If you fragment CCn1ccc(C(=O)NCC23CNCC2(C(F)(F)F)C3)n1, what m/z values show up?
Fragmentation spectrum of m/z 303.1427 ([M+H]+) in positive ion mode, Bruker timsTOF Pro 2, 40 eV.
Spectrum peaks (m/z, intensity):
mz_values: [94.0658, 95.0248, 95.0736, 97.0455, 123.0562, 144.0627, 162.0531, 164.0690]
intensity_values: [38, 258, 28, 36, 999, 79, 26, 322]
annotation: [null, "C4H3N2O+", null, null, "C6H7N2O+", null, "C7H7F3N+", "C7H9F3N+"]
Ion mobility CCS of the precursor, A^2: 164.5
